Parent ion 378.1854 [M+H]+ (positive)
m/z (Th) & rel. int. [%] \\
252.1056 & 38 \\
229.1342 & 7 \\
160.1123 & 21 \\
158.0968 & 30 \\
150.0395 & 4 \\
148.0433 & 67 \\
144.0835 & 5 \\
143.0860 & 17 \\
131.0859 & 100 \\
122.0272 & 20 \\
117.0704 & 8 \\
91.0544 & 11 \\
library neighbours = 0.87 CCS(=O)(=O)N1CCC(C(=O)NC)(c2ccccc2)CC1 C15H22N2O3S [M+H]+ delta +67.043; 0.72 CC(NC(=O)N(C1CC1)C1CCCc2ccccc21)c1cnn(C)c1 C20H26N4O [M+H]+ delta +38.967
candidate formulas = C11H29ClFN7O2S (+1.4 ppm), C19H27N3O3S (+2.1 ppm), C18H32ClNO3S (-2.7 ppm), C20H20FN7 (+4.5 ppm); 68 CHNOPSFCl formulas within 10 ppm
formula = C19H27N3O3S
groups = sulfonamide; benzene ring; piperidine
smiles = CCS(=O)(=O)N1CCC(c2ccccc2)(c2nc(C(C)(C)C)no2)CC1
instrument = Bruker timsTOF Pro 2
collision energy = 40 eV
ccs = 181.4
